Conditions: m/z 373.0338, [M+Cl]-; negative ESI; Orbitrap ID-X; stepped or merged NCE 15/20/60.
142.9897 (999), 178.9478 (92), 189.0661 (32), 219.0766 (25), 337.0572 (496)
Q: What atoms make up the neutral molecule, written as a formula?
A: C13H14ClF3N2O3
Q: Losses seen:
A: ClH (hydrogen chloride) to 337.0572
Q: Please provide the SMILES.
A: CC(CC)NC(=O)NC1(C(F)(F)F)Oc2ccc(Cl)cc2O1
Q: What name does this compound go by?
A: N-(sec-butyl)-N'-[5-chloro-2-(trifluoromethyl)-1,3-benzodioxol-2-yl]urea
